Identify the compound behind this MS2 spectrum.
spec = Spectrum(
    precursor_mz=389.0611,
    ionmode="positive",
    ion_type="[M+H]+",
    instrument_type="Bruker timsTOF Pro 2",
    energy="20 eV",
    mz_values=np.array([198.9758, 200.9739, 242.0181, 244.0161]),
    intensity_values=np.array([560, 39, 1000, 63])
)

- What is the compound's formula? C17H17BrN4O2
- Annotated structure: COc1ccc(Br)cc1CN(C)Cc1nc(-c2ccccn2)no1
